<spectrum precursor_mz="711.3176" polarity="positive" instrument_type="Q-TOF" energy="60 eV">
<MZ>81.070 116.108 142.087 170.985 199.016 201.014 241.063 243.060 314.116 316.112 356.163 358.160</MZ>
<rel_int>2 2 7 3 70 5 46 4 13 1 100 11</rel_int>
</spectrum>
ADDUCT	[2M+H]+
FORMULA	C18H26ClNO4
FRAGMENTS	356.163 C18H27ClNO4+; 314.116 C15H21ClNO4+; 241.063 C12H14ClO3+; 199.016 C9H8ClO3+; 142.087 C7H12NO2+
SMILES	CCCOc1c(Cl)cc(C(=O)N2CC(C)C(CO)C2)cc1OCC
